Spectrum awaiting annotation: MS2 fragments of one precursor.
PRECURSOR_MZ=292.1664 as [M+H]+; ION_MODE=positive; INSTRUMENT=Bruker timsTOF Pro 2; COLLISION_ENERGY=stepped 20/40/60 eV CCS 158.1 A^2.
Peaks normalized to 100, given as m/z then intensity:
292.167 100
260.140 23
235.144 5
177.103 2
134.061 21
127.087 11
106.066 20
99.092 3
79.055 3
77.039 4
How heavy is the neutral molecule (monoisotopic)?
291.1583
Any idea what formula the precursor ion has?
C15H22N3O3+
Major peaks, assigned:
260.140 C14H18N3O2+; 235.144 C13H19N2O2+; 134.061 C8H8NO+; 127.087 C6H11N2O+; 106.066 C7H8N+; 77.039 C6H5+
m/z 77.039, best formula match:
C6H5+
Detected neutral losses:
CH4O (methanol) to 260.140
Write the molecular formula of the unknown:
C15H21N3O3
Q: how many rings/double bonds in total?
7
Identify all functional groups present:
amide, lactam, methoxy, pyridine, piperazine
Structure, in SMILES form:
C1CN(C(=O)Cc2ccc(C)nc2)CC(=O)N1CCOC
